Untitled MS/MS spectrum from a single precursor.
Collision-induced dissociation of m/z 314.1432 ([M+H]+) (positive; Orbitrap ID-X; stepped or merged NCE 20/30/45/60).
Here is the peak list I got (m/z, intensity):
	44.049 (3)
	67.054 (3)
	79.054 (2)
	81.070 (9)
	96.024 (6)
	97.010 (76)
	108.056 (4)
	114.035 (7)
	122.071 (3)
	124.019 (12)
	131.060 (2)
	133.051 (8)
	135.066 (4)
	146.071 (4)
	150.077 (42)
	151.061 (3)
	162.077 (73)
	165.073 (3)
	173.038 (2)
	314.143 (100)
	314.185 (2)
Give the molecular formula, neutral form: C16H19N5S
Structure, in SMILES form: Cn1cnc2c(NCC3(c4ccsc4)CCCC3)ncnc21
